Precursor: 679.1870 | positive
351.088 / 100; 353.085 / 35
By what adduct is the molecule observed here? [2M+Na]+. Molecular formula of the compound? C18H17ClN2O2. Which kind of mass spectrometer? Bruker timsTOF Pro 2. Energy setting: 20 eV. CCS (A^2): 251.3.
